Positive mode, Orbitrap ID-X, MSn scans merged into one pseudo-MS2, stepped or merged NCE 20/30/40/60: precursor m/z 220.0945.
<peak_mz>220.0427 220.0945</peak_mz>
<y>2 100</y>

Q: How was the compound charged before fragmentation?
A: [M+Na]+
Q: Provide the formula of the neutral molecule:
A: C10H15NO3
